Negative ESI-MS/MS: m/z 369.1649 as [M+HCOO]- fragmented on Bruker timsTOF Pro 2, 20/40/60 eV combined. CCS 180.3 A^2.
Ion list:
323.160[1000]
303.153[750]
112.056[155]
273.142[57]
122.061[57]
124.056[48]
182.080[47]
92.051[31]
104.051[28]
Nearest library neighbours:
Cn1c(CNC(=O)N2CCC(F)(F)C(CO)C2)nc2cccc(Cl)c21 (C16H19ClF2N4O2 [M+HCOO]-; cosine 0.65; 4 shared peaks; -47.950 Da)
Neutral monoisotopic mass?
324.1661
Candidate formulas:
C14H23F3N2O3 (+1.9 ppm), C19H26ClFO (+3.3 ppm), C12H23ClF2N6 (+8.1 ppm); 34 CHNOPSFCl formulas within 10 ppm
Identify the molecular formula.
C14H23F3N2O3
Product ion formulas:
323.160 C14H22F3N2O3-; 273.142 C13H19F2N2O2-; 122.061 C7H8NO-
Can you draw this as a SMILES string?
CCC1OCCC1NC(=O)N1CCC(C(F)(F)F)C(CO)C1
